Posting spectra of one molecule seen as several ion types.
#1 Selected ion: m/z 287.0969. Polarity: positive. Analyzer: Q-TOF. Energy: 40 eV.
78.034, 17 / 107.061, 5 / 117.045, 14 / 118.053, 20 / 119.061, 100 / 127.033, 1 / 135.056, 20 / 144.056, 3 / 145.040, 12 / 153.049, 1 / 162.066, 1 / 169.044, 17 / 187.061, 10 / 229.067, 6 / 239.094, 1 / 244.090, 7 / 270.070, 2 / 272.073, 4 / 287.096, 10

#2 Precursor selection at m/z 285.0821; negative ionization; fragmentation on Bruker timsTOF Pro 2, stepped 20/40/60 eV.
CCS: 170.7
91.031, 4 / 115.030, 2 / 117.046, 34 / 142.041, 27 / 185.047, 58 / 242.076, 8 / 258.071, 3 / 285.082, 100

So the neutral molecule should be 286.0896 from 287.0969 as [M+H]+, 286.0894 from 285.0821 as [M-H]-.
{"formula": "C14H14N4OS", "fragments": "from the [M+H]+ precursor, 169.044 C7H9N2OS+, 145.040 C8H5N2O+, 119.061 C7H7N2+, 118.053 C7H6N2+, 117.045 C7H5N2+", "smiles": "CCc1nc(NC(=O)c2ccc3nccn3c2)sc1C"}
